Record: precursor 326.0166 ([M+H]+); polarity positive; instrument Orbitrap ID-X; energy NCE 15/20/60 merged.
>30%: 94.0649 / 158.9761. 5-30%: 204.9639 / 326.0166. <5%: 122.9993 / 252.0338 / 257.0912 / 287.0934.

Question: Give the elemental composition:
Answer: C15H13Cl2NOS
Question: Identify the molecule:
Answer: 2-[(2,6-dichlorobenzyl)sulfanyl]-N-phenylacetamide
Question: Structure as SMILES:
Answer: O=C(CSCc1c(Cl)cccc1Cl)Nc1ccccc1
